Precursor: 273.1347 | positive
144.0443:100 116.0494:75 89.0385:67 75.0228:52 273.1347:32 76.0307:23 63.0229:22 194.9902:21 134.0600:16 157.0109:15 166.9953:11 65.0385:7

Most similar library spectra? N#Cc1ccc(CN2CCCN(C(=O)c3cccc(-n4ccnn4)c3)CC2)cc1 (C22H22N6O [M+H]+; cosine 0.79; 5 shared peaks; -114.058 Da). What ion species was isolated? [M+H]+. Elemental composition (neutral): C14H16N4O2. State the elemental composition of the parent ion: C14H17N4O2+. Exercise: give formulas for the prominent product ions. 144.0443 C9H6NO+, 116.0494 C8H6N+, 89.0385 C7H5+. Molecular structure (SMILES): c1(-n2ccnn2)cccc(C(=O)N2CCC(OC)C2)c1. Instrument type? Orbitrap ID-X, MSn scans merged into one pseudo-MS2. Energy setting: merged NCE 20/30/40/60.
